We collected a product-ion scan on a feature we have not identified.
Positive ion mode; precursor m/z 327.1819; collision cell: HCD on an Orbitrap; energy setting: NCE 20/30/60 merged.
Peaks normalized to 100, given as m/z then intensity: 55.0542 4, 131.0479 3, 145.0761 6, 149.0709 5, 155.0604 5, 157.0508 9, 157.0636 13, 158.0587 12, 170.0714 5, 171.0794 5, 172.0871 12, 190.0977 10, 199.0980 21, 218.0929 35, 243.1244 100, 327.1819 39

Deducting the [M+H]+ adduct from the precursor gives 327.1819 - 1.0073 = 326.1746 Da.
The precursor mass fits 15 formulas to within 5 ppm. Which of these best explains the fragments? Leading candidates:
C10H24ClFN8O +0.2 ppm, 57%
C9H24FN8O2P +0.7 ppm, 87%
C18H22N4O2 +1.1 ppm, 100%
C14H27FO7 +1.7 ppm, 55%
C13H23ClN8 +3.7 ppm, 51%
Best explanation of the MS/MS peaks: C18H22N4O2 (+1.1 ppm, RDBE 10).
Candidate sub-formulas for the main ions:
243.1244 C13H15N4O+, loss of C5H8O
199.0980 C11H11N4+, loss of C7H12O2
172.0871 C10H10N3+, loss of C8H13NO2
170.0714 C10H8N3+, loss of C8H15NO2
158.0587 C8H6N4+, loss of C10H17O2
157.0636 C9H7N3+, loss of C9H16NO2
157.0508 C8H5N4+, loss of C10H18O2
Putative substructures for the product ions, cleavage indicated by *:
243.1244 *CCN(*)C(=O)c1ccnc2nc(CC3CC3)[nH]c12
172.0871 *c1ccnc2nc(CC3CC3)[nH]c12
170.0714 *c1ccnc2nc(CC3CC3)[nH]c12
Spectrum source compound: O=C(c1ccnc2nc(CC3CC3)[nH]c12)N1CCOCC12CCC2, C18H22N4O2.
